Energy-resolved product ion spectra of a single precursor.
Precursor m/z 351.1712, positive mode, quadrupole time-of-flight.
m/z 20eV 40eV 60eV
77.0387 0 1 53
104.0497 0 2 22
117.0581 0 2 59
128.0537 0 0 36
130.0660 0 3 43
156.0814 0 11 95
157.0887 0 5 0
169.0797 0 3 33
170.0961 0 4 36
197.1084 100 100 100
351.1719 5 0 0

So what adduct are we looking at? [M+H]+. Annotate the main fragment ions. 197.1084 C13H13N2+; 104.0497 C7H6N+; 77.0387 C6H5+. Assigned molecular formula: C21H22N2O3. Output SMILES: OCCOc1ccccc1OCc1nn(-c2ccccc2)c2c1CCC2.
